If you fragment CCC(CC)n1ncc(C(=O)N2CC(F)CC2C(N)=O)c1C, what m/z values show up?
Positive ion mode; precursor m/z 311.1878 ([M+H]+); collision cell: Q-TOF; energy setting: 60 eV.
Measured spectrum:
over 30%: 109.040. 5 to 30%: 82.030. up to 5%: 88.056.
Ion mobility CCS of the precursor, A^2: 174.0
